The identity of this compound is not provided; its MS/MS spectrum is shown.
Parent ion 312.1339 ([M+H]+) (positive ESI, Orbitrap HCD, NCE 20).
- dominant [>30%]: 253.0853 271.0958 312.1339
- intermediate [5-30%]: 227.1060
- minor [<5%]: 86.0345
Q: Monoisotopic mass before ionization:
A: 311.1261
Q: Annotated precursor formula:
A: C12H19ClN7O+
Q: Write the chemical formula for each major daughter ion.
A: 253.0853 C11H14ClN4O+; 227.1060 C10H16ClN4+
Q: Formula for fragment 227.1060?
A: C10H16ClN4+
Q: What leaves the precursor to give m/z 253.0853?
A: CH5N3
Q: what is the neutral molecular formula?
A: C12H18ClN7O
Q: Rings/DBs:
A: 7
Q: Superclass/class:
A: Organoheterocyclic compounds > Diazines > Pyrazines
Q: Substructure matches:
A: guanidine, aryl chloride
Q: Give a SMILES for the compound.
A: NC(N)=NC(=O)c1nc(Cl)c(N2CCCCCC2)nc1N
Q: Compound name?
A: n,n-hexamethyleneamiloride
